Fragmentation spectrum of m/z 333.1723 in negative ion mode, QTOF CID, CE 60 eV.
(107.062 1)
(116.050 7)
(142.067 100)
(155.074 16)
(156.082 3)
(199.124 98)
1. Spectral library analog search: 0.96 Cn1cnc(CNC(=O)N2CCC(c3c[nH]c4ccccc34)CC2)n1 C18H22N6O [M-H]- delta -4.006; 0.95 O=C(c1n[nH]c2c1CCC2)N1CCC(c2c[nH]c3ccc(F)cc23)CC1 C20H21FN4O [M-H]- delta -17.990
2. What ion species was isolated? [M-H]-
3. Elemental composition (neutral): C20H22N4O
4. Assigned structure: O=C(c1n[nH]c2c1CCC2)N1CCC(c2c[nH]c3ccccc23)CC1
